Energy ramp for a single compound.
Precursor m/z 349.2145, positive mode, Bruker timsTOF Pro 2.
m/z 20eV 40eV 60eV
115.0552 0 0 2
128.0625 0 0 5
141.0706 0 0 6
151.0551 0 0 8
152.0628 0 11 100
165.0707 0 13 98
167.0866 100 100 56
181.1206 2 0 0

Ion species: [M+H]+
Chemical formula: C20H24N6
Give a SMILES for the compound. Cn1nnc(CN2CCN(C(c3ccccc3)c3ccccc3)CC2)n1
Compound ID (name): 1-(diphenylmethyl)-4-[(2-methyl-2H-1,2,3,4-tetrazol-5-yl)methyl]piperazine
